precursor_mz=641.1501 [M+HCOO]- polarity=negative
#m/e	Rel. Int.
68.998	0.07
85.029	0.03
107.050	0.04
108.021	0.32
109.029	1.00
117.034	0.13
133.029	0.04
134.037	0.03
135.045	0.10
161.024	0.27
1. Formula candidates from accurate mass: C30H28O13 (-1.8 ppm), C38H23F3N2S (-2.5 ppm), C28H35ClFN2O3PS2 (+3.3 ppm), C23H26ClFN8O8 (-4.6 ppm), C23H21F5N10O2S (+4.9 ppm); 469 CHNOPSFCl formulas within 5 ppm
2. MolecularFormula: C30H28O13
3. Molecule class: Saccharolipids
4. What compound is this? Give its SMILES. O=C1C=CC(O)(C=CC(=O)OCC2OC(Oc3ccc(O)cc3)C(O)C(OC(=O)C=CC3(O)C=CC(=O)C=C3)C2O)C=C1
5. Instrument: Orbitrap ID-X
6. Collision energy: NCE 60
